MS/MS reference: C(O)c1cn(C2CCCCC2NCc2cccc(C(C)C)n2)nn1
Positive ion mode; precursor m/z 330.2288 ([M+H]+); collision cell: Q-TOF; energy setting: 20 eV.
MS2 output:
> 30 % at m/z 330.2295, 284.2127, 231.1863.
5–30 % at m/z 258.1970, 272.2126.
≤ 5 % at m/z 267.1864, 134.0969, 214.1597, 302.2233, 229.1702, 149.1078, 136.1124.
